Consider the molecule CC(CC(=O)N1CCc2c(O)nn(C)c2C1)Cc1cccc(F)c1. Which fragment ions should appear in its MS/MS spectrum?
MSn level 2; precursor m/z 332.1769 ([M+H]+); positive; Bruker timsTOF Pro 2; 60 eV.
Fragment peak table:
#m/z	intensité
109.045	100
125.072	19
152.082	12
83.029	8
96.045	6
82.065	5
138.067	4
146.053	4
137.071	3
80.050	3
68.049	3
108.045	3
107.061	2
96.069	2
103.054	2
